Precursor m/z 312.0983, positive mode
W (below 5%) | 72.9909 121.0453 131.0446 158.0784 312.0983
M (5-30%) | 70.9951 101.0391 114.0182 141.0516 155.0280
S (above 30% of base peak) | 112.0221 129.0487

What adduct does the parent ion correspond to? [M+H]+. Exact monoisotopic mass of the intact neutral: 311.0904. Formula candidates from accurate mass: C8H15ClFN7O3 (+0.4 ppm), C9H19ClN5O3P (-1.2 ppm), C14H15F2N3OS (+2.0 ppm), C11H14ClN7O2 (+4.1 ppm); 51 CHNOPSFCl formulas within 10 ppm. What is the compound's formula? C14H15F2N3OS. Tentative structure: Cc1nc(CNC(=O)NCCc2c(F)cccc2F)cs1. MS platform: Bruker timsTOF Pro 2. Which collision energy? stepped 20/40/60 eV. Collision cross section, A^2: 166.7.
